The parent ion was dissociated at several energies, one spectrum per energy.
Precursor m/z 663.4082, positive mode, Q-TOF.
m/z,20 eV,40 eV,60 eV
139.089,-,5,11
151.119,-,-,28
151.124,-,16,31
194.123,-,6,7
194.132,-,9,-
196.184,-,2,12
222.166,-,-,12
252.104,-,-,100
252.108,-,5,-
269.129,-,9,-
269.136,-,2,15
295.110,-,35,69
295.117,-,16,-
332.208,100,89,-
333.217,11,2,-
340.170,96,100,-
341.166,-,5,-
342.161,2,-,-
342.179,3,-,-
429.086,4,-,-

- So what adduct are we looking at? [2M+H]+
- Main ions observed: 332.208 C17H26N5O2+; 151.124 C9H15N2+; 139.089 C7H11N2O+
- MolecularFormula: C17H25N5O2
- Structure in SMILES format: CCOc1ncccc1NC(=O)NC(C)Cc1c(C)nn(C)c1C
